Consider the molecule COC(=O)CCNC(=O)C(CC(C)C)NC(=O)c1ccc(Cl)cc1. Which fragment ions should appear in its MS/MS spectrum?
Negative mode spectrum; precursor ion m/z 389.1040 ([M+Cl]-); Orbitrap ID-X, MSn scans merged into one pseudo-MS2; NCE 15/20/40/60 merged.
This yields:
Ion m/z | Rel. Int.
:-: | :-:
389.102 | 0.11
353.125 | 0.31
267.089 | 1.00
250.063 | 0.05
224.084 | 0.06
155.082 | 0.10
154.006 | 0.04
111.000 | 0.05
41.998 | 0.18
